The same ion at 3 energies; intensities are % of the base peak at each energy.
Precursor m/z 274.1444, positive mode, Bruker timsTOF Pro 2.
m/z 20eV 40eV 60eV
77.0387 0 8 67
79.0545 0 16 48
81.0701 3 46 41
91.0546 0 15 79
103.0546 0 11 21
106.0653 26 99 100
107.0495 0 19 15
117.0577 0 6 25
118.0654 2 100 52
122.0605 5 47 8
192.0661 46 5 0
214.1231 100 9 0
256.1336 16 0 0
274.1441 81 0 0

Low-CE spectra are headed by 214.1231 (C14H16NO+); high-CE spectra are headed by 106.0653 (C7H8N+).
Adduct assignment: [M+H]+. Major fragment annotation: 256.1336 C16H18NO2+; 214.1231 C14H16NO+; 192.0661 C10H10NO3+; 122.0605 C7H8NO+; 118.0654 C8H8N+; 117.0577 C8H7N+; 107.0495 C7H7O+; 106.0653 C7H8N+. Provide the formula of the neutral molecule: C16H19NO3. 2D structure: O=C(O)CCc1ccc(NC(=O)C2CC=CCC2)cc1.
